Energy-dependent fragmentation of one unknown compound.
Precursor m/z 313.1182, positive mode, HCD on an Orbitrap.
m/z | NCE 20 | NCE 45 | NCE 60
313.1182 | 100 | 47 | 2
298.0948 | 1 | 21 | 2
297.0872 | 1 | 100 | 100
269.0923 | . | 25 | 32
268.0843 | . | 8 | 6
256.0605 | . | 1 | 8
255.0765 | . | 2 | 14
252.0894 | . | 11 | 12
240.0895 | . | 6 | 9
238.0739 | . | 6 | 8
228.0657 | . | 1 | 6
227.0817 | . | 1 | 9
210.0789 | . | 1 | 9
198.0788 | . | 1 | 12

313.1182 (C17H17N2O4+) dominates at low energy and 297.0872 (C16H13N2O4+) at high energy.
adduct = [M+H]+
fragments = 298.0948 C16H14N2O4+, 297.0872 C16H13N2O4+, 269.0923 C15H13N2O3+, 255.0765 C14H11N2O3+, 252.0894 C15H12N2O2+
formula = C17H16N2O4
smiles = COc1ccc(-c2nc3ccc(NC(C)=O)cc3o2)cc1OC
